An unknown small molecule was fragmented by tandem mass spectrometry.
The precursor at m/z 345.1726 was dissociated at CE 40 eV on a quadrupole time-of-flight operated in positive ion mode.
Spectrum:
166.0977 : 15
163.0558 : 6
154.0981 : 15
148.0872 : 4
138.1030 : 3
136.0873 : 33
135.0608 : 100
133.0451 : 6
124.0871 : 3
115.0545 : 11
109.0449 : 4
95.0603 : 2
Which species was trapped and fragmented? [M+H]+. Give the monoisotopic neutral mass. 344.1649. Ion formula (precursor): C18H22FN4O2+. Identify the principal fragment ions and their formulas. 166.0977 C8H12N3O+, 136.0873 C7H10N3+, 135.0608 C9H8F+. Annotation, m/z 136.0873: C7H10N3+. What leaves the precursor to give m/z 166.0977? C10H10FNO. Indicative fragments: 109.0449 = fluorobenzyl. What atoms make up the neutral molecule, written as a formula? C18H21FN4O2. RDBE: 10. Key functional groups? amide, benzene ring, aryl fluoride. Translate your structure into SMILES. Cc1nnc(C2OCCC2CNC(=O)C2(c3ccccc3F)CC2)[nH]1.
